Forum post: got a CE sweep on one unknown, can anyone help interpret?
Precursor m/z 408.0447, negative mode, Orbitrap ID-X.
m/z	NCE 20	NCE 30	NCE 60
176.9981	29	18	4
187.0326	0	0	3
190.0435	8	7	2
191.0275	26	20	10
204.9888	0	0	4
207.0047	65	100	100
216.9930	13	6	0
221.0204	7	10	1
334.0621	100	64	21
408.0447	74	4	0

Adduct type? [M-H]-. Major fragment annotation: 207.0047 C9H7N2S2-. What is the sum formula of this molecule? C18H14F3N3OS2. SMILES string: O=C(CSc1ncnc2sc3c(c12)CCC3)Nc1cccc(C(F)(F)F)c1.
